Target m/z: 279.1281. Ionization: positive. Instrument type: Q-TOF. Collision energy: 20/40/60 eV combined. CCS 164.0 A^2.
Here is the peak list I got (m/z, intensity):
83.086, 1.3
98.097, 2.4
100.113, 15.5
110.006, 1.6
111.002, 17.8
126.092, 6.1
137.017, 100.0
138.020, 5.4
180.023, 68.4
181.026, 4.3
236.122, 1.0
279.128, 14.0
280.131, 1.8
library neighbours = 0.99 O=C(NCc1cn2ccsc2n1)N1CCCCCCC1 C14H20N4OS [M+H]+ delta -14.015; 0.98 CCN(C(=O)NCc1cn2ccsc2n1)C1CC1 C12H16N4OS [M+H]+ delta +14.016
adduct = [M+H]+
formula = C13H18N4OS
rdbe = 7
smiles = O=C(NCc1cn2ccsc2n1)N1CCCCCC1
